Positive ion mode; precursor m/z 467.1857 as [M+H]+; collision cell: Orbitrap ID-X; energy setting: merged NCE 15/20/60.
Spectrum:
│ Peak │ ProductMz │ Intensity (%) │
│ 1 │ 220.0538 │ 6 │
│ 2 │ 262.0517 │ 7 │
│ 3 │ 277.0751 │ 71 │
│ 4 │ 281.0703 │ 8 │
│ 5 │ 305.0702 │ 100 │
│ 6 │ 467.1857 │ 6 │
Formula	C23H26N6O3S
Groups	amide; aniline nitrogen; thioether; benzene ring; piperazine; pyrimidine
Smiles	Cn1c(=O)c2c(SCC(=O)N3CCN(c4ccccc4)CC3)nc(C3CC3)nc2n(C)c1=O
